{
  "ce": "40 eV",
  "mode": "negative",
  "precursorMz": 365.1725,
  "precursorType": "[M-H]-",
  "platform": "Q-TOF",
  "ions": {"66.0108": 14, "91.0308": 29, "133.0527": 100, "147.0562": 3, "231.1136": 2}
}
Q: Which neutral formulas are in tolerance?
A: C19H22N6O2 (-1.8 ppm), C14H22F4N6O (+1.8 ppm), C18H26F4O3 (-5.5 ppm), C14H28FN4O4P (-9.4 ppm); 61 CHNOPSFCl formulas within 10 ppm
Q: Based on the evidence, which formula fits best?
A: C19H22N6O2
Q: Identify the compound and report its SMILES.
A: Cc1ccnc2nc(C(=O)NCc3cccc(NC(=O)C(C)CC)c3)nn12
